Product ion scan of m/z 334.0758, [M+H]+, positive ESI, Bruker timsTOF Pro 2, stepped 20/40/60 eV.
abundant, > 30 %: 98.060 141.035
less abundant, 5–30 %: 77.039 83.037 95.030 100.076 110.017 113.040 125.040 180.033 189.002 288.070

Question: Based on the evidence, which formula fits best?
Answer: C13H16FNO6S
Question: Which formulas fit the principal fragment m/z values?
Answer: 288.070 C12H15FNO4S+; 189.002 C7H6FO3S+; 125.040 C7H6FO+; 113.040 C6H6FO+; 110.017 C6H3FO+; 100.076 C5H10NO+; 98.060 C5H8NO+; 95.030 C6H4F+
Question: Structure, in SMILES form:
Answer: COc1ccc(S(=O)(=O)N2CCC(OC)(C(=O)O)C2)c(F)c1
